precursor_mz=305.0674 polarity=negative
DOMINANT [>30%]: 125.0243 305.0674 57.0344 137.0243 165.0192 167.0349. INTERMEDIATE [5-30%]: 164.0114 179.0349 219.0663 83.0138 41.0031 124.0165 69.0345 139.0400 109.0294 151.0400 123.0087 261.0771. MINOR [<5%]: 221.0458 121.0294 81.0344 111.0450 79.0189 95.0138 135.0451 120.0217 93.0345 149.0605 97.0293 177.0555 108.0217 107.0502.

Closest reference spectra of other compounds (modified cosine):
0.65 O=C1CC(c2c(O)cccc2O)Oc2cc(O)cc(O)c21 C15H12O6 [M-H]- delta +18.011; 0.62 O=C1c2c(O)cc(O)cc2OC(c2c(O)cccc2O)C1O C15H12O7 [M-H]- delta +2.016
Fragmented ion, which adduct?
[M-H]-
Q: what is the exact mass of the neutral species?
306.0740
Which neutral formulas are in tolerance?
C8H20ClN2O6P (-0.2 ppm), C12H15FO8 (-1.4 ppm), C15H14O7 (+2.4 ppm), C9H21ClFN2O2PS (+4.2 ppm); 32 CHNOPSFCl formulas within 5 ppm
Determine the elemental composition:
C15H14O7
Exercise: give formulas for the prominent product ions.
137.0243 C7H5O3-, 125.0243 C6H5O3-, 57.0344 C3H5O-
npclassifier:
Shikimates and Phenylpropanoids / Flavonoids / Flavan-3-ols
Give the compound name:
(+)-Gallocatechin
Please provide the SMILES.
Oc1cc(O)c2c(c1)OC(c1cc(O)c(O)c(O)c1)C(O)C2
Instrument:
Orbitrap ID-X, MSn scans merged into one pseudo-MS2
Which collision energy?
merged NCE 20/30/40/60
